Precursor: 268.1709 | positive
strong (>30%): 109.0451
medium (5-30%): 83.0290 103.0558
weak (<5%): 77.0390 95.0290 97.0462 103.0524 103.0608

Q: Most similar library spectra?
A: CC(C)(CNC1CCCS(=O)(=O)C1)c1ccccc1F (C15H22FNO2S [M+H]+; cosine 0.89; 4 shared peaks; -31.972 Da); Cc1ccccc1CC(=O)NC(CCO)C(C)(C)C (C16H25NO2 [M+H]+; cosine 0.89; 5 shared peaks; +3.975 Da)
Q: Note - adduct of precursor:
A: [M+H]+
Q: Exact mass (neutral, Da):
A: 267.1635
Q: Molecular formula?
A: C15H22FNO2
Q: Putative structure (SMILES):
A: COCC(=O)NC(CC(C)(C)C)c1ccc(F)cc1
Q: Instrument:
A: Bruker timsTOF Pro 2
Q: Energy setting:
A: 60 eV
Q: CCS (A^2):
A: 163.1
